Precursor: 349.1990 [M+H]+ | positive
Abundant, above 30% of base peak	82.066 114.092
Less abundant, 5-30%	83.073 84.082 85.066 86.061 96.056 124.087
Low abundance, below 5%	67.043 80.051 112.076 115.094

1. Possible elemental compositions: C16H24N6O3 (+2.1 ppm), C12H28F3N4O2P (+4.4 ppm), C16H24F4N4 (-5.7 ppm), C21H32S2 (-8.1 ppm); 37 CHNOPSFCl formulas within 10 ppm
2. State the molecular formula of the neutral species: C16H24N6O3
3. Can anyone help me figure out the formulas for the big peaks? 114.092 C6H12NO+, 96.056 C4H6N3+, 86.061 C4H8NO+, 84.082 C5H10N+, 82.066 C5H8N+
4. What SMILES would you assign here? CCn1nc(C)c(CNC(=O)c2coc(CN3CCC(OC)C3)n2)n1
5. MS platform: Bruker timsTOF Pro 2
6. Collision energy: 60 eV
7. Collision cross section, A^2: 192.9
